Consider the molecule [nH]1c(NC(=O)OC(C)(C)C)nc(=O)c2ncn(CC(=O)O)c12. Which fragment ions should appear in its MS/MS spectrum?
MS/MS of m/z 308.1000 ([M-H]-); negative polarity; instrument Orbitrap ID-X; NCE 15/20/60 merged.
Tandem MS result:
++ 5–30 %: 190.0372 [C7H4N5O2-]
+++ > 30 %: 41.9981 [CNO-] / 234.0265 [C8H4N5O4-]
